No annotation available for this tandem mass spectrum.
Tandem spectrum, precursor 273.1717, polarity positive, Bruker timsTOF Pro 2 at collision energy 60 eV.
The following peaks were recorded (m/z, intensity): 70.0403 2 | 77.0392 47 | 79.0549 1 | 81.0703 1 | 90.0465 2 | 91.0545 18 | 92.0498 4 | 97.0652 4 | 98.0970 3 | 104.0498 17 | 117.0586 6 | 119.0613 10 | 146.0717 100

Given [M+H]+, one obtains M = 273.1717 - 1.0073 = 272.1644 Da.
Mass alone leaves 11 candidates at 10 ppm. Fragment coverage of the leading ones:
C12H21FN4O2 -1.6 ppm, 41%
C15H20N4O +2.6 ppm, 100%
C13H25N2O2P -3.5 ppm, 41%
C8H17FN10 +8.3 ppm, 54%
Looks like C15H20N4O is the answer: fragments fit, +2.6 ppm, RDBE 8.
Fragment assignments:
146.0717 C8H8N3+, loss of C7H13NO
97.0652 C6H9O+, loss of C9H12N4
92.0498 C6H6N+, loss of C9H15N3O
77.0392 C6H5+, loss of C9H16N4O; phenyl
Here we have 4,5-dimethyl-N-[(4-phenyl-4H-1,2,4-triazol-3-yl)methyl]oxolan-3-amine, C15H20N4O, whose SMILES is c1ccc(-n2cnnc2CNC2COC(C)C2C)cc1.
